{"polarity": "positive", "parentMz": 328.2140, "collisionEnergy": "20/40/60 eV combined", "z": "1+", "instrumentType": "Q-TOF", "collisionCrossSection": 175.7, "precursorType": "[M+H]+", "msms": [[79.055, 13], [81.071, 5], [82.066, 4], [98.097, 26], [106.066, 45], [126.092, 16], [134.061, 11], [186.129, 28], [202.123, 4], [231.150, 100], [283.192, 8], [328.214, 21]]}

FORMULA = C18H25N5O
SMILES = Cc1nc(C)n(CC2CCCCN2C(C(N)=O)c2ccccc2)n1
